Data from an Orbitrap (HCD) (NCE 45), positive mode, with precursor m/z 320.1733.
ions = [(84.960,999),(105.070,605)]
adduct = [M+Na]+
candidate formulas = C18H23N3O (-0.1 ppm), C10H27N5O3S (+2.1 ppm), C15H24FN3O2 (-4.0 ppm); 6 CHNOPSFCl formulas within 5 ppm
formula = C18H23N3O
fragments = 105.070 C8H9+
rdbe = 9
groups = amide, benzene ring, piperidine, pyrazole
smiles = Cc1ccc(C2CCCCN2C(=O)Cc2ccn(C)n2)cc1
